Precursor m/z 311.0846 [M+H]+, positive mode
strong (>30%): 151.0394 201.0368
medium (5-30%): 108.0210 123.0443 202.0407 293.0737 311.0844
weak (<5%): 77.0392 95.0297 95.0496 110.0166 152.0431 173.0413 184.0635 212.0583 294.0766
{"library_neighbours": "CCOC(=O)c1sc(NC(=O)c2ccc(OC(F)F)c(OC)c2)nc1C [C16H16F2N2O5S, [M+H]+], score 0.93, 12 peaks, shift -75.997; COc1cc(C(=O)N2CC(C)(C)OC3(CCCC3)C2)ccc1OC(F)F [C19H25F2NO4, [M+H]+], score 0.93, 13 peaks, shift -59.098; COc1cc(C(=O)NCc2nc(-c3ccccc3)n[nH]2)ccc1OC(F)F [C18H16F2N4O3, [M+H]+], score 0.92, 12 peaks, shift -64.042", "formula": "C14H12F2N2O4", "precursor_ion": "C14H13F2N2O4+", "neutral_losses": "H2O (water) to 293.0737", "smiles": "COc1cc(C(=O)Nc2cnccc2O)ccc1OC(F)F", "instrument": "Bruker timsTOF Pro 2", "collision_energy": "stepped 20/40/60 eV", "ccs": "173.4"}
